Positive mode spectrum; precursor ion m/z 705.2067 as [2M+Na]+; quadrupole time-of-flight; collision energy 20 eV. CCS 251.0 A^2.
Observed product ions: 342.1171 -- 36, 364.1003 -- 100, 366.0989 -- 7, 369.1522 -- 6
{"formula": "C16H20FNO4S", "rdbe": "7"}
